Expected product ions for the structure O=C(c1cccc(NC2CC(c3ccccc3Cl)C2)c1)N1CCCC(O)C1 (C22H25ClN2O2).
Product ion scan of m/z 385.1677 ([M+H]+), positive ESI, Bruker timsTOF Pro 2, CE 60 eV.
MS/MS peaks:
intense, >30% | 91.0550,117.0577,118.0652
moderate, 5-30% | 103.0550,130.0719,139.0314,146.0606,220.1126
faint, <5% | 204.0821,205.0888,206.0968,214.0440
CCS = 199.3
